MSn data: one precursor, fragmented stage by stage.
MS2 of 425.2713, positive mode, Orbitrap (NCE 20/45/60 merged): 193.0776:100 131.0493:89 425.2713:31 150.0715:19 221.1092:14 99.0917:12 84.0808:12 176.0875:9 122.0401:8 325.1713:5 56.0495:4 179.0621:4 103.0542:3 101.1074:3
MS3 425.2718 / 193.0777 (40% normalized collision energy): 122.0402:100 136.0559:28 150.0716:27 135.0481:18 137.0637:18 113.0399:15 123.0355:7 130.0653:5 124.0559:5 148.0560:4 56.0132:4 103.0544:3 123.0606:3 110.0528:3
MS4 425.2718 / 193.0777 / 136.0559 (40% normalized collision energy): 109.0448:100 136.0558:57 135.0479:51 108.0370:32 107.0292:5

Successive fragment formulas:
C25H34FN4O+, minus C15H24N2 gives C10H10FN2O+, minus C2H3NO gives C8H7FN+
Question: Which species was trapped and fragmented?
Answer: [M+H]+
Question: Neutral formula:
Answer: C25H33FN4O
Question: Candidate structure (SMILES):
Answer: c1ccc(F)cc1NC1CCN(C(=O)Cc2ccc(CN3CCNC(C)C3)cc2)CC1
Question: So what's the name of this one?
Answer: Camicinal
